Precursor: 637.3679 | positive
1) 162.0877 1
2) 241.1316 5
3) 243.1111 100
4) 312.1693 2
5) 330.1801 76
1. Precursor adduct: [2M+Na]+
2. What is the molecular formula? C16H25N3O3
3. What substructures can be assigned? amide; alcohol; methoxy; tertiary amine; pyridine; piperidine
4. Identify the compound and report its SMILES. N(C)(C)C(=O)CC1(O)CCCN(Cc2cc(OC)ccn2)C1
5. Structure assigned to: 2-{3-hydroxy-1-[(4-methoxypyridin-2-yl)methyl]piperidin-3-yl}-N,N-dimethylacetamide
6. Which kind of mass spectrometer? Bruker timsTOF Pro 2
7. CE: 60 eV
8. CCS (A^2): 250.4
